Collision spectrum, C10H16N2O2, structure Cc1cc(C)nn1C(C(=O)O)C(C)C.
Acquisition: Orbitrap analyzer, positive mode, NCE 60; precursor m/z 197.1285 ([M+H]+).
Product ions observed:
intense (>30%) | 55.0543; 97.0762
moderate (5-30%) | 45.0335; 56.0495; 59.0492; 86.0036; 95.0605; 151.1234
